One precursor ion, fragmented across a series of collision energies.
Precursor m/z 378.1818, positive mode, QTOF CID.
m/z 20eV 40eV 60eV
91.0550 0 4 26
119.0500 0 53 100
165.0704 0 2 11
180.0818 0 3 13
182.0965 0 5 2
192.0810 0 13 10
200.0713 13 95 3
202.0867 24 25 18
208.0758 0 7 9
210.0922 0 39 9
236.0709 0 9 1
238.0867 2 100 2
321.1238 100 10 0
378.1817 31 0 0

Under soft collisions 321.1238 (C19H17N2O3+) leads; under hard collisions 119.0500 (C8H7O+) leads.
Question: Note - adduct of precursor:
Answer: [M+H]+
Question: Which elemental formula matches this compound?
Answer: C22H23N3O3
Question: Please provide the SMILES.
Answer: O=C(Nc1cccc(C(=O)NC2CC2)c1)c1cccc(CN2CCCC2=O)c1
